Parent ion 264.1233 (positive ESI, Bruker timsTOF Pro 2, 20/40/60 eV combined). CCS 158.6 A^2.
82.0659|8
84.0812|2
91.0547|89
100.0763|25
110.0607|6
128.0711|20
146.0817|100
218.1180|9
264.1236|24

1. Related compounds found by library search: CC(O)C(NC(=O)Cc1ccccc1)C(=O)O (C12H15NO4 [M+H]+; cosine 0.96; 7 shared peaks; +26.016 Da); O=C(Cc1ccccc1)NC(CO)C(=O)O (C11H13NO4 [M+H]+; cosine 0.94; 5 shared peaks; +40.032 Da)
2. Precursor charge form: [M+H]+
3. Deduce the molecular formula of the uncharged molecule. C14H17NO4
4. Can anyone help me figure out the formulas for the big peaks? 218.1180 C13H16NO2+, 146.0817 C6H12NO3+, 128.0711 C6H10NO2+, 100.0763 C5H10NO+, 91.0547 C7H7+
5. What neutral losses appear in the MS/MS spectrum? CH2O2 (formic acid (or H2O + CO)) to 218.1180
6. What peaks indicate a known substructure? 91.0547 = benzyl/tropylium, 84.0812 = tetrahydropyridinium (piperidine type)
7. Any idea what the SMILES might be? O=C(Cc1ccccc1)N1CCCC(O)(C(=O)O)C1
